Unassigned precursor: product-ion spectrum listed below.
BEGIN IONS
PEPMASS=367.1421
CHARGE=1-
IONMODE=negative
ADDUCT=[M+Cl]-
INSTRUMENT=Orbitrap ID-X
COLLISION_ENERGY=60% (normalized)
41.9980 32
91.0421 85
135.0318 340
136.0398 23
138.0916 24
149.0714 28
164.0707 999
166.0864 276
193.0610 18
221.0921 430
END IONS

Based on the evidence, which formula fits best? C18H24N2O4
Top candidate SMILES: C1(C(=O)NCC(=O)Nc2cccc(C(=O)OCC)c2)CCCCC1
